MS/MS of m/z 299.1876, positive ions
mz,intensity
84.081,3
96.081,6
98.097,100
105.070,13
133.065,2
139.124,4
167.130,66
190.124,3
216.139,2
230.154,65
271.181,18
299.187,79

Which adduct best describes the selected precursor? [M+H]+. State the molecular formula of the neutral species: C17H22N4O. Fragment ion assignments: 230.154 C15H20NO+; 167.130 C8H15N4+; 105.070 C8H9+; 98.097 C6H12N+; 96.081 C6H10N+. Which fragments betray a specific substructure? 84.081 = tetrahydropyridinium (piperidine type). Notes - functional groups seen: amide; benzene ring; piperidine. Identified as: 3-phenyl-1-{3-[(1H-1,2,3-triazol-1-yl)methyl]piperidin-1-yl}propan-1-one. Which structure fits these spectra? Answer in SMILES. O=C(CCc1ccccc1)N1CCCC(Cn2ccnn2)C1. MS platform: Bruker timsTOF Pro 2. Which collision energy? 20 eV. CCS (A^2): 163.2.
